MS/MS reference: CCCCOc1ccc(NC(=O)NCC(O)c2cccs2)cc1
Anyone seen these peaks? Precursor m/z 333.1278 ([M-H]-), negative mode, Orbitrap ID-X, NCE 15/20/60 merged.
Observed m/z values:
[
41.9980  0.14 CNO-
82.9955  0.07 C4H3S-
84.0085  0.10 C3H2NO2-
107.0370  0.13 C6H5NO-
140.0168  0.09 C6H6NOS-
168.0115  1.00 C7H6NO2S-
333.1268  0.05 C17H21N2O3S-
]
